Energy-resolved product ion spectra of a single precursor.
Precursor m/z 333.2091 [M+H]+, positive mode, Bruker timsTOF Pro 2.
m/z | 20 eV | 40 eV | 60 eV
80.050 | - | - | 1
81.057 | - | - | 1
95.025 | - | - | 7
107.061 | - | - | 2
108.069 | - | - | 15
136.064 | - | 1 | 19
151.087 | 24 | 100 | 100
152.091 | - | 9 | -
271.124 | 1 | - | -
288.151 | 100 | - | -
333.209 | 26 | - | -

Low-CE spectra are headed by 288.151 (C16H19FN3O+); high-CE spectra are headed by 151.087 (C8H11N2O+).
Assign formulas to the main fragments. 288.151 C16H19FN3O+, 151.087 C8H11N2O+, 136.064 C7H8N2O+
Give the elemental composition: C18H25FN4O
Annotation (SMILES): CN(C)C(CNC(=O)c1cc(C(C)(C)C)n[nH]1)c1cccc(F)c1
